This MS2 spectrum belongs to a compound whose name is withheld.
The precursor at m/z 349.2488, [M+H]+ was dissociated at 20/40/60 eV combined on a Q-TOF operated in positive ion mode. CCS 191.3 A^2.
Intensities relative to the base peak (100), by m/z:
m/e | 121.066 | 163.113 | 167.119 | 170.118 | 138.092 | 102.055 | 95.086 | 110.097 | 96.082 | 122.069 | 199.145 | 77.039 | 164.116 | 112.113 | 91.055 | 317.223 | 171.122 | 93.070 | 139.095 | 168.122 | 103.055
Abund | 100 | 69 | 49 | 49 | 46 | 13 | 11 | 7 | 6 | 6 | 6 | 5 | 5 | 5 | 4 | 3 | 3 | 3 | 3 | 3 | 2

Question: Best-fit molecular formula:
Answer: C20H32N2O3
Question: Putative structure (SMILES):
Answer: CCCOc1ccc(CNC(=O)N2CCCC(C)(OC)CC2)c(C)c1
